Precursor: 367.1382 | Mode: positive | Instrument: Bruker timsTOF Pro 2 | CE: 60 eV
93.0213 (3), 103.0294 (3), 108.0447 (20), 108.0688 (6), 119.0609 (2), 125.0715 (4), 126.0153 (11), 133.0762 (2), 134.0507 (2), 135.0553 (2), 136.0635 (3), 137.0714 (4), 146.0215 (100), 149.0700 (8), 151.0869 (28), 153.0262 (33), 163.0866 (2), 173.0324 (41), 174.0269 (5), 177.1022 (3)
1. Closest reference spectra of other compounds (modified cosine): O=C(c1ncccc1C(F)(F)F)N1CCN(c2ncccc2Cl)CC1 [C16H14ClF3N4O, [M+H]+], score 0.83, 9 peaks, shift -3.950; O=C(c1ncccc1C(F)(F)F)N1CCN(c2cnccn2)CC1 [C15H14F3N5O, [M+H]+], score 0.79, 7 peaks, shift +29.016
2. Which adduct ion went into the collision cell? [M+H]+
3. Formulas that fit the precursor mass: C18H21F2N2O2P (+0.1 ppm), C18H22O8 (-1.5 ppm), C17H17F3N4O2 (+1.5 ppm); 101 CHNOPSFCl formulas within 10 ppm
4. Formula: C17H17F3N4O2
5. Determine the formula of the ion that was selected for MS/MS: C17H18F3N4O2+
6. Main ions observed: 173.0324 C7H4F3N2+; 153.0262 C7H3F2N2+; 151.0869 C8H11N2O+; 146.0215 C6H3F3N+; 108.0447 C6H6NO+
7. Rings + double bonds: 10
8. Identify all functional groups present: amide, methoxy, pyridine, piperazine, trifluoromethyl
9. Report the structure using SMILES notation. COc1ccnc(N2CCN(C(=O)c3ncccc3C(F)(F)F)CC2)c1
